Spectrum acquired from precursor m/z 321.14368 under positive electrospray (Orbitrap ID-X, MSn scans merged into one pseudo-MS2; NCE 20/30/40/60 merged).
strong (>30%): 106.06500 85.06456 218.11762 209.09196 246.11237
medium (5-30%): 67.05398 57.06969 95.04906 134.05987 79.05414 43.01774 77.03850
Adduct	[M+H]+
Formula	C16H20N2O5
Smiles	O=C(O)CNC(=O)Cc1ccc(NC(=O)C2CCCCO2)cc1
